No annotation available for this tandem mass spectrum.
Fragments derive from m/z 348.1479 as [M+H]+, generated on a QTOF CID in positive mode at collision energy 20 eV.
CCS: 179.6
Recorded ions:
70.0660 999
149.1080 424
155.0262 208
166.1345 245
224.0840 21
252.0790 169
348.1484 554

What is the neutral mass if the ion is [M+H]+? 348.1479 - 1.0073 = 347.1406 Da.
Formula: C18H22ClN3O2, +1.6 ppm, RDBE 9 (one of 64 candidates at 10 ppm).
My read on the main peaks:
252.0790 C13H15ClNO2+, loss of C5H8N2
166.1345 C9H16N3+, loss of C9H7ClO2
155.0262 C8H8ClO+, loss of C10H15N3O
149.1080 C9H13N2+, loss of C9H10ClNO2
70.0660 C4H8N+, loss of C14H15ClN2O2; pyrrolinium (proline/pyrrolidine immonium)
These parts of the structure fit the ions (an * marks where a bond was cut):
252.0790 *C1CCCN1C(=O)Cc1c(Cl)cccc1OC
166.1345 *N1CCCC1c1cn(C)nc1C
155.0262 *Cc1c(Cl)cccc1OC
149.1080 *CCCC(*)c1cn(C)nc1C
The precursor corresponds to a C18H22ClN3O2 species with structure COc1cccc(Cl)c1CC(=O)N1CCCC1c1cn(C)nc1C.
